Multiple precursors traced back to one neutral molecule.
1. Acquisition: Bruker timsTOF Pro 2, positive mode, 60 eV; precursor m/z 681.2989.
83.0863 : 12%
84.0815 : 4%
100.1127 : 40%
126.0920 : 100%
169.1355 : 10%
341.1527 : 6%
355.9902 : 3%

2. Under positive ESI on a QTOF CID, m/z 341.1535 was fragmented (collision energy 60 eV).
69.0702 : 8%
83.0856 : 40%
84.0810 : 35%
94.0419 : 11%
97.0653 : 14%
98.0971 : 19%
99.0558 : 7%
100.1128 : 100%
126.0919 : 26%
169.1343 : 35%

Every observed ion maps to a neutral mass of 340.1458 from 681.2989 as [2M+H]+; 340.1462 from 341.1535 as [M+H]+.
Formula: C16H24N2O4S
Q: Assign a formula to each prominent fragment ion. from the [2M+H]+ precursor, 341.1527 C16H25N2O4S+; 169.1355 C9H17N2O+; 126.0920 C7H12NO+; 100.1127 C6H14N+; 83.0863 C6H11+
Structure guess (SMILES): CC1CCN(C(=O)NCCOc2ccc(S(C)(=O)=O)cc2)CC1
